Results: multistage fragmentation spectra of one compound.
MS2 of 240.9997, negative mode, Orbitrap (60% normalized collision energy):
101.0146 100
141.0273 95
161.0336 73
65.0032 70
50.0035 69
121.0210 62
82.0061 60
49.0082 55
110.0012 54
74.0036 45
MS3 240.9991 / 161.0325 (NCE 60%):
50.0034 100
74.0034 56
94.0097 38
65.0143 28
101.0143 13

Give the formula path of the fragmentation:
C7H5ClF3N2O2-, minus CHClO2 gives C6H4F3N2-
1. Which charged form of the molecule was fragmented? [M+Cl]-
2. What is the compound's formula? C7H5F3N2O2
3. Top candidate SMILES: Nc1ccc(C(F)(F)F)nc1C(=O)O
4. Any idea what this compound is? 3-Amino-6-(trifluoromethyl)picolinic acid
